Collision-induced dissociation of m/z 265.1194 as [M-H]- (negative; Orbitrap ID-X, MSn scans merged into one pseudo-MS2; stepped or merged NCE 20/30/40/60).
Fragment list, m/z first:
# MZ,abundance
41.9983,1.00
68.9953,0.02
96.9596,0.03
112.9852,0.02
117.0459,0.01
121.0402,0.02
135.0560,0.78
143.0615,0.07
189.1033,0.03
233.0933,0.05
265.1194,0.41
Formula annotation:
C13H18N2O4
Degrees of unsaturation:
6
Translate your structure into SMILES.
COCC(C)(CC(=O)O)NC(=O)c1cccc(C)n1
